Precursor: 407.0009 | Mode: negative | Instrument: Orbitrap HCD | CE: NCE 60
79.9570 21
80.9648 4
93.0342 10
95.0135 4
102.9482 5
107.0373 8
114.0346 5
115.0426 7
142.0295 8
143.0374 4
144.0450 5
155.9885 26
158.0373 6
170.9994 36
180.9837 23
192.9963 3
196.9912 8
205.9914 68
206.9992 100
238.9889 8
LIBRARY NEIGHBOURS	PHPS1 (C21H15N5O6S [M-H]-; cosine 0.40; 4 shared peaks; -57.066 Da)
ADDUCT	[M-H]-
FORMULA	C16H12N2O7S2
PRECURSOR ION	C16H11N2O7S2-
DIAGNOSTIC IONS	79.9570 = SO3 radical anion
CLASS	Naphthalenes / Naphthalene sulfonic acids and derivatives
SMILES	c1cc2c(N=Nc3ccc(S(=O)(=O)O)cc3)c(O)ccc2cc1S(=O)(=O)O
NAME	Food Yellow 3 free acid
